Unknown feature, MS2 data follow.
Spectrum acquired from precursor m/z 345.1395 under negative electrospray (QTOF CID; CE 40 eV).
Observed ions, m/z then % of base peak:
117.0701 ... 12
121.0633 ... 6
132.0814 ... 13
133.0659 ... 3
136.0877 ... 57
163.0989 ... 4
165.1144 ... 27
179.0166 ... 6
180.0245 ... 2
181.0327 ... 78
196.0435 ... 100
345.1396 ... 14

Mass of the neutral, [M-H]- basis: 345.1395 + 1.0073 = 346.1468 Da
Elemental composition C17H22N4O2S (+1.2 ppm, RDBE 9), picked from 69 formulas within 10 ppm.
Explained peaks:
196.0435 C9H10NO2S-, loss of C8H11N3
181.0327 C9H9O2S-, loss of C8H12N4
179.0166 C9H7O2S-, loss of C8H14N4
165.1144 C8H13N4-, loss of C9H8O2S
163.0989 C8H11N4-, loss of C9H10O2S
136.0877 C7H10N3-, loss of C10H11NO2S
117.0701 C9H9-, loss of C8H12N4O2S
Bond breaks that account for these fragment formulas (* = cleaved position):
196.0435 *N(*)S(=O)(=O)c1ccc2c(c1)CCC2
181.0327 *S(=O)(=O)c1ccc2c(c1)CCC2
179.0166 *S(=O)(=O)c1ccc2c(c1)CCC2
165.1144 *N1CCC(c2n[nH]c(C)n2)CC1
This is 1-(2,3-dihydro-1H-indene-5-sulfonyl)-4-(5-methyl-1H-1,2,4-triazol-3-yl)piperidine (C17H22N4O2S): Cc1nc(C2CCN(S(=O)(=O)c3ccc4c(c3)CCC4)CC2)n[nH]1
